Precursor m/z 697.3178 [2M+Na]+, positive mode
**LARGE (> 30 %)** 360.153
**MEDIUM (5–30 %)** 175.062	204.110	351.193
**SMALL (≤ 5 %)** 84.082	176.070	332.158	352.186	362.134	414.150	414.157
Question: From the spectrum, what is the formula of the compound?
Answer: C16H23N3O5
Question: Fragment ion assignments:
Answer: 360.153 C16H23N3NaO5+; 204.110 C9H15N3NaO+
Question: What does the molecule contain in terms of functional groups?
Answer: carboxylic acid; amide
Question: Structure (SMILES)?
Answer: CCc1n[nH]c(=O)c(CNC(=O)C2CC(C)C(C(=O)O)O2)c1CC
Question: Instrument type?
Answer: Bruker timsTOF Pro 2
Question: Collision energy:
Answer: stepped 20/40/60 eV
Question: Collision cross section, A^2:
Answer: 256.6
